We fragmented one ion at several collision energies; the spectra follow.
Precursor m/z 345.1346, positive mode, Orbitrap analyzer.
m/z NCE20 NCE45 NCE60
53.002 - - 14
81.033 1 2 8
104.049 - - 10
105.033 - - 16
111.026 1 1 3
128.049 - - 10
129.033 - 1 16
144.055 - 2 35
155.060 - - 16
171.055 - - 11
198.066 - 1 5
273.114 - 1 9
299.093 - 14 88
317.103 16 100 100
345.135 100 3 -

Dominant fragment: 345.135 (C20H17N4O2+) at low energy, 317.103 (C18H13N4O2+) at high energy.
{"adduct": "[M+H]+", "fragments": "317.103 C18H13N4O2+; 299.093 C18H11N4O+; 53.002 C3HO+", "formula": "C20H16N4O2", "smiles": "CCOC(=O)c1cnc2nc(-c3ccccc3)nn2c1-c1ccccc1"}
